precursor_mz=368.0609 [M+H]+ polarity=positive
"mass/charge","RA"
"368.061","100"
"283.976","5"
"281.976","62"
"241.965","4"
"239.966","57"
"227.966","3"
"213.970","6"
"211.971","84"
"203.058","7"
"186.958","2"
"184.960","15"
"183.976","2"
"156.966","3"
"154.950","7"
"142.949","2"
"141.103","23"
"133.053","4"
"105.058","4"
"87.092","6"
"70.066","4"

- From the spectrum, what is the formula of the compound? C15H18BrN3O3
- Main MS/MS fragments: 281.976 C11H9BrNO3+, 239.966 C9H7BrNO2+, 211.971 C8H7BrNO+
- Which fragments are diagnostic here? 70.066 = pyrrolinium (proline/pyrrolidine immonium)
- Predicted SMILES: O=C1COc2cc(Br)ccc2N1CCC(=O)N1CCC(N)C1
- MS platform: Bruker timsTOF Pro 2
- Which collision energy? stepped 20/40/60 eV
- Collision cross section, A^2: 178.9
